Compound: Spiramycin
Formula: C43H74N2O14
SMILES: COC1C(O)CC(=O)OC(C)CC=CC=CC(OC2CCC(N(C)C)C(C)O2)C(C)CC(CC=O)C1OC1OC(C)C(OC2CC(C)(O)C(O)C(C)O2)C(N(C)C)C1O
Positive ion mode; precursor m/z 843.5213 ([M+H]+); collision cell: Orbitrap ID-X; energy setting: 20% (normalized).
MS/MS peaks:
HIGH (> 30 %): 142.122 174.112. MID (5–30 %): 83.049 101.059 127.075 145.086 318.192. LOW (≤ 5 %): 43.018 132.101 276.181 540.321.
